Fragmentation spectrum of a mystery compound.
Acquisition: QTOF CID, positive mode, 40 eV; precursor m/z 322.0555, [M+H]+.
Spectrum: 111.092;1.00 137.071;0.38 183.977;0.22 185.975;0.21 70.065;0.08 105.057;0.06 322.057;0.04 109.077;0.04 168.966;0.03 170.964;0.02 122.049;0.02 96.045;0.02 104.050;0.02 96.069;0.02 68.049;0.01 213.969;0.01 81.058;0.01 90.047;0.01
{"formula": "C14H16BrN3O", "smiles": "c1(C)c(C(=O)Nc2ccc(Br)c(C)c2)c(C)nn1C"}
